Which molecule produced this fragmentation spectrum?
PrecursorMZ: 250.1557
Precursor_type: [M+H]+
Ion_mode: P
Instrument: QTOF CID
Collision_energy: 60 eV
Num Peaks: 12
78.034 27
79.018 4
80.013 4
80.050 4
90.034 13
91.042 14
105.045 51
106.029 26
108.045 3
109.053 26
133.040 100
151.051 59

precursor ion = C13H20N3O2+
fragments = 151.051 C7H7N2O2+; 133.040 C7H5N2O+; 109.053 C6H7NO+; 105.045 C6H5N2+; 78.034 C5H4N+
formula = C13H19N3O2
rdbe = 6
smiles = CC(C)Oc1ccc(CNC(=O)N2CCC2)cn1
